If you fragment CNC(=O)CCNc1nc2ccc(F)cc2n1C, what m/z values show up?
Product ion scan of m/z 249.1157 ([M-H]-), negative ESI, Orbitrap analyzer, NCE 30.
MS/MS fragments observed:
Intense: m/z 164.062, 72.045
Moderate: m/z 149.039
Faint: m/z 249.115
